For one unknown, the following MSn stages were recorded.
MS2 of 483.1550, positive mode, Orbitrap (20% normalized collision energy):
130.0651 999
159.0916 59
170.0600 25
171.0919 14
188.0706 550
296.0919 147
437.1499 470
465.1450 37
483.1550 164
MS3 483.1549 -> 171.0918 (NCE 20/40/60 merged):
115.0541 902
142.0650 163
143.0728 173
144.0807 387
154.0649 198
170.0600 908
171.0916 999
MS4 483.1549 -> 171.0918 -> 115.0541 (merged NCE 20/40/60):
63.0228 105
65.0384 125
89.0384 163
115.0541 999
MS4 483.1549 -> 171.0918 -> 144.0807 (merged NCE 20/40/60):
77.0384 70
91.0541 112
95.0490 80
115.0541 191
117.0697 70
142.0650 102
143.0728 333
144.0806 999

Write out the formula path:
C28H23N2O6+ -(C17H12O6)-> C11H11N2+ -(C2H4N2)-> C9H7+
C28H23N2O6+ -(C17H12O6)-> C11H11N2+ -(CHN)-> C10H10N+
- Precursor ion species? [M+H]+
- Formula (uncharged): C28H22N2O6
- Structure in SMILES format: O=C(COc1ccc2c(-c3ccccc3)cc(=O)oc2c1)NC(Cc1c[nH]c2ccccc12)C(=O)O
